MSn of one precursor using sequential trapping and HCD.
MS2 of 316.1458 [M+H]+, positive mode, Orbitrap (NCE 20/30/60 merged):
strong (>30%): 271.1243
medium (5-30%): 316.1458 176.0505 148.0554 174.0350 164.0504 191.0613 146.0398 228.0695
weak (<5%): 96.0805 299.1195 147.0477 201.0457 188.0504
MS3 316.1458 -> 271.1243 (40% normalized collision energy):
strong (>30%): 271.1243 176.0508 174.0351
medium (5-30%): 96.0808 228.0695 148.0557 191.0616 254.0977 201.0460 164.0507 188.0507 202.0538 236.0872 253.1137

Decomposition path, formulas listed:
C17H19FN3O2+ -(CH3NO)-> C16H16FN2O+
Formula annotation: C17H18FN3O2
Resolved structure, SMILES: NC(=O)C1(NC(=O)c2cnc3ccc(F)cc3c2)CCCCC1
